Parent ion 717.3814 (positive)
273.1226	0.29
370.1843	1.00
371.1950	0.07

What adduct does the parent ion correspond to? [2M+Na]+
Neutral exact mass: 347.1957
So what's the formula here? C17H25N5O3
Which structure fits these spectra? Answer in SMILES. CN(Cc1ccco1)C(=O)CN1CCCC(O)(Cc2nncn2C)C1
MS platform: Bruker timsTOF Pro 2
CE: 40 eV
CCS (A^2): 260.1
